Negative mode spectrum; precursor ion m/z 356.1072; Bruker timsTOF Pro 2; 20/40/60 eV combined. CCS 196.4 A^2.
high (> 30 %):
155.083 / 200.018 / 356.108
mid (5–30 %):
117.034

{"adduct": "[M-H]-", "formula": "C18H19N3O3S", "fragments": "200.018 C11H6NOS-; 155.083 C7H11N2O2-; 117.034 C8H5O-", "smiles": "CC(C)C(=O)NCCNC(=O)c1csc(-c2cc3ccccc3o2)n1"}
